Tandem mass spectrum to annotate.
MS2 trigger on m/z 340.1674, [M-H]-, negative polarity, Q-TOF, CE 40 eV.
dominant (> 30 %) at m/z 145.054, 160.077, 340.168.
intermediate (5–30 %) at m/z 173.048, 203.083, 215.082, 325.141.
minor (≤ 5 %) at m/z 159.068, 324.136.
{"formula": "C19H23N3O3", "name": "N-[(2S,3R)-2-cyclopropyl-6-oxopiperidin-3-yl]-3,3-dimethyl-2-oxo-2,3-dihydro-1H-indole-6-carboxamide", "smiles": "C1CC(NC(=O)c2ccc3c(c2)NC(=O)C3(C)C)C(C2CC2)NC1=O"}
